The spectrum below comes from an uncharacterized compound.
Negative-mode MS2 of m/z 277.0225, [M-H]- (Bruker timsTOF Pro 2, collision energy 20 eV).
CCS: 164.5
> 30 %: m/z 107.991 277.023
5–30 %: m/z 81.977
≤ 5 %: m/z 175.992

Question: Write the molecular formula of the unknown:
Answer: C11H10N4OS2
Question: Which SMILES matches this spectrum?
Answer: CCCc1nnc(NC(=O)c2sccc2C#N)s1
